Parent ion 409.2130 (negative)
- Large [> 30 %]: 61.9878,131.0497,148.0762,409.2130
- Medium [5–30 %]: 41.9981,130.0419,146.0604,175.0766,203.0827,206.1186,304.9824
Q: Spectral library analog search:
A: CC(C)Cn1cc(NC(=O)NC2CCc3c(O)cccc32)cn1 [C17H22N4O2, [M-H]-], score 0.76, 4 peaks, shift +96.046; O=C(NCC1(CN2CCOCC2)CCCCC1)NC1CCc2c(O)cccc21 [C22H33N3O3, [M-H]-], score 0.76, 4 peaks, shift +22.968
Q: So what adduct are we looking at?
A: [M-H]-
Q: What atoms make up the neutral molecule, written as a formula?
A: C24H30N2O4
Q: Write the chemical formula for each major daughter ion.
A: 206.1186 C12H16NO2-; 203.0827 C11H11N2O2-; 175.0766 C11H11O2-; 148.0762 C9H10NO-; 146.0604 C9H8NO-; 131.0497 C9H7O-; 130.0419 C9H6O-; 41.9981 CNO-
Q: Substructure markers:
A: 41.9981 = cyanate
Q: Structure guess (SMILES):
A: CCOc1ccc(C2(CNC(=O)NC3CCc4c(O)cccc43)CCOCC2)cc1
Q: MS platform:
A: Orbitrap ID-X
Q: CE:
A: stepped or merged NCE 20/45/60
